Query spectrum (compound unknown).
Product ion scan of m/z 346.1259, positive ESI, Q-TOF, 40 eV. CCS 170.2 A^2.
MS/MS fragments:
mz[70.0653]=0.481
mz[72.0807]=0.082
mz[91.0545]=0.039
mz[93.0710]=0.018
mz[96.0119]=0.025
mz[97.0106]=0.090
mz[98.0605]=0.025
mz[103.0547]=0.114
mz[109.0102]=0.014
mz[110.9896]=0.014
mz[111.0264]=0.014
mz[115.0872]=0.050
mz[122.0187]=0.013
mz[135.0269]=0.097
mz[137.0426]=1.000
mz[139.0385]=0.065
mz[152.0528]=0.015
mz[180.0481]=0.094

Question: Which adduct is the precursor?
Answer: [M+H]+
Question: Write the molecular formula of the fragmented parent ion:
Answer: C14H24N3O3S2+
Question: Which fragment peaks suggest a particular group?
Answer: 70.0653 = pyrrolinium (proline/pyrrolidine immonium)
Question: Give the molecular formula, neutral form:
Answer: C14H23N3O3S2
Question: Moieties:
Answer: sulfonamide; urea; pyrrolidine; thiophene
Question: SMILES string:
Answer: C(NC(=O)N1CCCC1c1cccs1)C(C)(C)NS(C)(=O)=O
